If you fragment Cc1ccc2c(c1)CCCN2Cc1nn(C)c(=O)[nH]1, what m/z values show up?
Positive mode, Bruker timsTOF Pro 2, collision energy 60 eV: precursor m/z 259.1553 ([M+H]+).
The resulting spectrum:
**moderate, 5 to 30%** 105.0704 [C8H9+] / 117.0587 [C8H7N+] / 130.0656 [C9H8N+]
**intense, over 30%** 131.0734 [C9H9N+] / 132.0811 [C9H10N+] / 146.0970 [C10H12N+]
CCS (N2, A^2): 161.7
